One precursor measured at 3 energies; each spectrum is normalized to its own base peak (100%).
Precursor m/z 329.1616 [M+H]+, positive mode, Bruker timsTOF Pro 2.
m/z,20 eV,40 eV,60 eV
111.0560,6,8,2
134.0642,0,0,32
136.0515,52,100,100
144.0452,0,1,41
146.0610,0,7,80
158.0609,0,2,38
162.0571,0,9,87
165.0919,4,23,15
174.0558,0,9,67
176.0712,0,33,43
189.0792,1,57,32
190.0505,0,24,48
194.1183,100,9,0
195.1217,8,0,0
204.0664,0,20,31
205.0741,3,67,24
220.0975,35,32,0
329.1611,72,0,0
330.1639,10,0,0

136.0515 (C6H6N3O+) becomes the base peak at high energy, while 194.1183 (C11H16NO2+) holds that role at low energy.
Suggest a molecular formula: C17H20N4O3
2D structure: COc1cc2c(cc1OC)CN(C(=O)Nc1ccnc(C)n1)CC2
